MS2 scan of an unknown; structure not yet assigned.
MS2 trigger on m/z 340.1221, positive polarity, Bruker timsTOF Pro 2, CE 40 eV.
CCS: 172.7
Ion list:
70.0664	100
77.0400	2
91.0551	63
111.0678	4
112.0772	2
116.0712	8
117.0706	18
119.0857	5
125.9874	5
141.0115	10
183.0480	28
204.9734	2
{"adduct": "[M+H]+", "formula": "C16H21NO5S", "smiles": "O=C(O)C1CCCN1C(=O)CS(=O)(=O)CCCc1ccccc1", "name": "1-[2-(3-phenylpropanesulfonyl)acetyl]pyrrolidine-2-carboxylic acid"}
